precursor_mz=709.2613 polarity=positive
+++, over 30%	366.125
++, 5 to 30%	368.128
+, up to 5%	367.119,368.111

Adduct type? [2M+Na]+. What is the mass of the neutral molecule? 343.1354. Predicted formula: C18H21N3O2S. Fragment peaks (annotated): 366.125 C18H21N3NaO2S+. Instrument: Bruker timsTOF Pro 2. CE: 40 eV. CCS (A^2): 269.3.
